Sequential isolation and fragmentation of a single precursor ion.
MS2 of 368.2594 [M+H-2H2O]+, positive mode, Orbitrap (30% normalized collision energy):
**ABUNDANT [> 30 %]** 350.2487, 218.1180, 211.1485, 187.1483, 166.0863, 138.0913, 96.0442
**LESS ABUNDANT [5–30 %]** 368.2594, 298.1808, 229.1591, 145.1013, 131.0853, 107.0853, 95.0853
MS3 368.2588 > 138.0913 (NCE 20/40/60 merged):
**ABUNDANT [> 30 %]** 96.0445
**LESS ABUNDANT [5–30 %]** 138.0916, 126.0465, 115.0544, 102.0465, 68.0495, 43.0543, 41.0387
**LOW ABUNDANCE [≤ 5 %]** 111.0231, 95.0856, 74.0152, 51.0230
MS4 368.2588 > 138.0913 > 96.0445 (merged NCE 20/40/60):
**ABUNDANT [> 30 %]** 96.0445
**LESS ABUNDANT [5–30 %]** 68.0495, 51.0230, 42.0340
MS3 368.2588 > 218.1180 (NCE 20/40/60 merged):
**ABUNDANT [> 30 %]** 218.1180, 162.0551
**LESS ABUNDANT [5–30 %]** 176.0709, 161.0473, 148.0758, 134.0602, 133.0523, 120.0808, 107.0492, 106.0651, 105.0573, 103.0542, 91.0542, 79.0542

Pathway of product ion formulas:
C24H34NO2+ -(C11H18)-> C13H16NO2+
1. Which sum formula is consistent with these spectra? C24H37NO4
2. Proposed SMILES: C1CC(O)C(OC)CC(=O)C23C(=O)NC(CC(C)C)C2C(C)C(C)=CC3C=C1C
